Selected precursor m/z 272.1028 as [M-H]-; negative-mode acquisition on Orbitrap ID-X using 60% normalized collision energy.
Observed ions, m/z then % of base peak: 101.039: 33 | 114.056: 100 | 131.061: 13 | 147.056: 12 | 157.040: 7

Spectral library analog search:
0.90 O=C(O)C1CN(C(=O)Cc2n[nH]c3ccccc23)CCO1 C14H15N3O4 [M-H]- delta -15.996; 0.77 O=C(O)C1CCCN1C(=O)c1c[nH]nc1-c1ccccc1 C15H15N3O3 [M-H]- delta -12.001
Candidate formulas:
C7H20FN5OS2 (+2.7 ppm), C12H17F2N3S (-3.8 ppm), C12H14F3N3O (+4.3 ppm), C14H15N3O3 (-4.6 ppm); 12 CHNOPSFCl formulas within 5 ppm
Composition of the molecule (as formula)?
C14H15N3O3
Elemental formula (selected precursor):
C14H14N3O3-
Rings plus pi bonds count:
9
Substructures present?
carboxylic acid, amide, benzene ring, pyrrolidine, pyrazole
Proposed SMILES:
O=C(O)C1CCCN1C(=O)Cc1[nH]nc2ccccc12
